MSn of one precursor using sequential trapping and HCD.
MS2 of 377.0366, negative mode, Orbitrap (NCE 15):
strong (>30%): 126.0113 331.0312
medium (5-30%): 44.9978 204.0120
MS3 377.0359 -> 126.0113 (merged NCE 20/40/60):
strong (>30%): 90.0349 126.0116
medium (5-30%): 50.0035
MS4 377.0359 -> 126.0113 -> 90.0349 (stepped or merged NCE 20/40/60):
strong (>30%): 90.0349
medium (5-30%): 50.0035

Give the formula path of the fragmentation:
C17H14ClN2O4S- -(C11H9NO4S)-> C6H5ClN- -(ClH)-> C6H4N-
ADDUCT: [M+HCOO]-
FORMULA: C16H13ClN2O2S
SMILES: O=C(NCc1cc(-c2ccco2)cs1)Nc1ccccc1Cl
